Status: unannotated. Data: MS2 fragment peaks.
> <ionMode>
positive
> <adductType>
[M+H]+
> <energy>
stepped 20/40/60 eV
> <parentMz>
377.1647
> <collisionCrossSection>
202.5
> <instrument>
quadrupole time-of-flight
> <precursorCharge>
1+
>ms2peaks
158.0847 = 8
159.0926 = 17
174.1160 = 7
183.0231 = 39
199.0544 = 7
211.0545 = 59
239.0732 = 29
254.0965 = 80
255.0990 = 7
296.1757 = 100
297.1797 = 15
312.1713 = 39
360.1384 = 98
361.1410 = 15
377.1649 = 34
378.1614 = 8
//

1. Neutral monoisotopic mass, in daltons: 376.1569
2. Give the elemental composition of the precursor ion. C18H25N4O3S+
3. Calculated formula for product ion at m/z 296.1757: C18H22N3O+
4. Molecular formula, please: C18H24N4O3S
5. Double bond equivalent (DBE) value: 9
6. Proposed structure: NS(=O)(=O)c1ccc(N2CCN(Cc3noc4c3CCCC4)CC2)cc1
